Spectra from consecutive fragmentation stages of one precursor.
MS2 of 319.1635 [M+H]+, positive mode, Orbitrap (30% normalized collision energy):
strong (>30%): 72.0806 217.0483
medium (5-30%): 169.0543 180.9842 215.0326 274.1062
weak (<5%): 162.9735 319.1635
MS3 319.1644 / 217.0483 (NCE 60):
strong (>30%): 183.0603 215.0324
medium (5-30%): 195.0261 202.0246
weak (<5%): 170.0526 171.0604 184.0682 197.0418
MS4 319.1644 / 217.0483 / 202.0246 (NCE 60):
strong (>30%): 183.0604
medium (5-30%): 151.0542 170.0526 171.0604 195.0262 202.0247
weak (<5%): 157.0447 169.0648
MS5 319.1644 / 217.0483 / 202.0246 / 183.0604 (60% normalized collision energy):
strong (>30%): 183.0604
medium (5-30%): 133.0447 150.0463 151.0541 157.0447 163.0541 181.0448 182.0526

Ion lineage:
C18H24FN2S+, minus C5H14N2 gives C13H10FS+, minus CH3 gives C12H7FS+
Which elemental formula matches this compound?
C18H23FN2S
Can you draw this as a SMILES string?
N(C)(C)CCN(C)Cc1ccccc1Sc1ccccc1F
